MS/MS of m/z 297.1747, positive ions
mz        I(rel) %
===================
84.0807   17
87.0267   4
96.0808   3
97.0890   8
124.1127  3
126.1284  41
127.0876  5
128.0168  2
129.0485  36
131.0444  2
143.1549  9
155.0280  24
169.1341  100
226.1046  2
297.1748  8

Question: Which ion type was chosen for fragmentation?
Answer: [M+H]+
Question: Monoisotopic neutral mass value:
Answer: 296.1671
Question: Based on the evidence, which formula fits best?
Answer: C14H24N4OS
Question: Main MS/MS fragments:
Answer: 169.1341 C9H17N2O+, 129.0485 C5H9N2S+, 126.1284 C8H16N+
Question: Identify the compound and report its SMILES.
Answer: CCC(CN1CCCC1)NC(=O)Nc1nc(C)c(C)s1
Question: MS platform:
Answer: Bruker timsTOF Pro 2
Question: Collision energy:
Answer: stepped 20/40/60 eV
Question: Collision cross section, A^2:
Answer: 173.2
